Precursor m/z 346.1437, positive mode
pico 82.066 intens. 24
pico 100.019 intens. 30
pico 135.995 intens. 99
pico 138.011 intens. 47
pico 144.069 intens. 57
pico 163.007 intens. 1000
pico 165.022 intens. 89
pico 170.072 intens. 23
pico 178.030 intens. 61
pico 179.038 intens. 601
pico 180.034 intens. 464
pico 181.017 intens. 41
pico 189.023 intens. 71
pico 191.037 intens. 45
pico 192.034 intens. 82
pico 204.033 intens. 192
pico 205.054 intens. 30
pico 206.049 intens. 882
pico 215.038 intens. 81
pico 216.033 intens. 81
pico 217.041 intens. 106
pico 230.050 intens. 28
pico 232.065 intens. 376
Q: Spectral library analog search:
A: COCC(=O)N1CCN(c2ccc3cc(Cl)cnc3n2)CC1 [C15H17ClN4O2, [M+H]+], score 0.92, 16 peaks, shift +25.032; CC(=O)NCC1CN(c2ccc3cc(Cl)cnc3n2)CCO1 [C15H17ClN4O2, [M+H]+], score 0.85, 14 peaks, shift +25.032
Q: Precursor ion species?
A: [M+H]+
Q: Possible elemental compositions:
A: C11H24FN3O6S (-1.6 ppm), C17H20ClN5O (+2.3 ppm), C9H18F3N7O4 (-2.4 ppm), C16H24ClNO5 (+6.2 ppm); 63 CHNOPSFCl formulas within 10 ppm
Q: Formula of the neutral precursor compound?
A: C17H20ClN5O
Q: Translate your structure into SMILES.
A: O=C(CN1CCN(c2ccc3cc(Cl)cnc3n2)CC1)NC1CC1
Q: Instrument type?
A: Bruker timsTOF Pro 2
Q: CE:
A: 60 eV
Q: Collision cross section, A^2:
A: 186.3
